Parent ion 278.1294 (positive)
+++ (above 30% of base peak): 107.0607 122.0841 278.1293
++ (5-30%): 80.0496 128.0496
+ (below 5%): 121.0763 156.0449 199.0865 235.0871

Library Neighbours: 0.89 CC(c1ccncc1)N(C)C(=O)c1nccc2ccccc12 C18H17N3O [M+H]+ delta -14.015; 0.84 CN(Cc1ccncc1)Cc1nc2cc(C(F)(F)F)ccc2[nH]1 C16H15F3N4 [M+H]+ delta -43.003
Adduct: [M+H]+
Formula: C17H15N3O
Fragments: 199.0865 C12H11N2O+; 156.0449 C10H6NO+; 128.0496 C9H6N+; 122.0841 C7H10N2+; 121.0763 C7H9N2+; 107.0607 C6H7N2+; 80.0496 C5H6N+
Smiles: CN(Cc1ccncc1)C(=O)c1nccc2ccccc12
Instrument: Bruker timsTOF Pro 2
Collision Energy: stepped 20/40/60 eV
Ccs: 170.5
